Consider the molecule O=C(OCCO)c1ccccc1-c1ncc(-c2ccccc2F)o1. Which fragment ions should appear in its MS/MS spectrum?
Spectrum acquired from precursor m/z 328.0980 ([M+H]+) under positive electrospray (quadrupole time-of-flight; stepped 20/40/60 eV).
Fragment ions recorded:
76.031 5 C6H4+
104.026 29 C7H4O+
123.024 3
266.063 100 C16H9FNO2+
310.088 7 C18H13FNO3+
328.099 6 C18H15FNO4+
